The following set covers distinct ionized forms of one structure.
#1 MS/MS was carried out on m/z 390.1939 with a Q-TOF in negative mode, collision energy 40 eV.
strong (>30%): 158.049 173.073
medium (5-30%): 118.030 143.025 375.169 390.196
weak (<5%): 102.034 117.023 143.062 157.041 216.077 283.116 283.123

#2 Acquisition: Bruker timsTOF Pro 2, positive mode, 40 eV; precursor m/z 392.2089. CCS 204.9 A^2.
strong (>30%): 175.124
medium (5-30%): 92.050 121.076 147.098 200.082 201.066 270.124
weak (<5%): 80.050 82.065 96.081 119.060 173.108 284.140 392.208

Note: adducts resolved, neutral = 391.2012 from 390.1939 as [M-H]-, 391.2016 from 392.2089 as [M+H]+.
Question: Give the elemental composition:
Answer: C22H25N5O2
Question: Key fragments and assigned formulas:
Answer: from the [M+H]+ precursor, 201.066 C11H9N2O2+; 200.082 C11H10N3O+; 175.124 C11H15N2+; 121.076 C7H9N2+; 92.050 C6H6N+
Question: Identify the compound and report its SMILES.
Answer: COc1cccc(-c2cc(C(=O)NC3CCN(Cc4ccncc4)CC3)[nH]n2)c1
Question: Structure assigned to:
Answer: 3-(3-methoxyphenyl)-N-{1-[(pyridin-4-yl)methyl]piperidin-4-yl}-1H-pyrazole-5-carboxamide
